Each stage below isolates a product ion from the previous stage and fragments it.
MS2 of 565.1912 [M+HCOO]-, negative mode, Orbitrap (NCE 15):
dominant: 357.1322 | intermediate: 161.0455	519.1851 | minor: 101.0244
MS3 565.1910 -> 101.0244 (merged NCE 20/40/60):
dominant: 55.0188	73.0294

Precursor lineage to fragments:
C27H33O13- -(C23H28O10)-> C4H5O3-
formula: C26H32O11
class: Lignans, neolignans and related compounds / Lignan glycosides
smiles: COc1cc(C2OCC3C(c4ccc(OC5OC(CO)C(O)C(O)C5O)c(OC)c4)OCC23)ccc1O
name: Symplocosin
